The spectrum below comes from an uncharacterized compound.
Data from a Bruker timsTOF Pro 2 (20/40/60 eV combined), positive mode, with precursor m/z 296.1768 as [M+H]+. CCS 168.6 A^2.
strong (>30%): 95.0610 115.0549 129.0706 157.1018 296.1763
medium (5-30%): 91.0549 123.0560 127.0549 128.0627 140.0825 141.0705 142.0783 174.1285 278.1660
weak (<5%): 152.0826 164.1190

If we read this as [M+H]+, the neutral should be 296.1768 - 1.0073 = 295.1695 Da.
14 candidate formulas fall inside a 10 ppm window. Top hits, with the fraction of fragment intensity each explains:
C15H22FN3O2 -0.3 ppm, 91%
C18H21N3O +3.6 ppm, 100%
C8H19F2N9O +4.9 ppm, 91%
C15H25N3OS -7.8 ppm, 91%
Taking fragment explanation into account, C18H21N3O ranks highest (+3.6 ppm; RDBE 10).
Annotated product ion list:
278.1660 C18H20N3+, loss of water (H2O)
157.1018 C12H13+, loss of C6H9N3O
129.0706 C10H9+, loss of C8H13N3O
128.0627 C10H8+, loss of C8H14N3O
123.0560 C6H7N2O+, loss of C12H15N
115.0549 C9H7+, loss of C9H15N3O
95.0610 C5H7N2+, loss of C13H15NO
Annotation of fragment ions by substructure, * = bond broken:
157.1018 *CC1CC12CCc1ccccc12
129.0706 *CC1(*)CCc2ccccc21
128.0627 *CC1(*)CCc2ccccc21
123.0560 *C(=O)Cc1cc(C)[nH]n1
Assigned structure Cc1cc(CC(=O)NCC2CC23CCc2ccccc23)n[nH]1; molecular formula C18H21N3O.
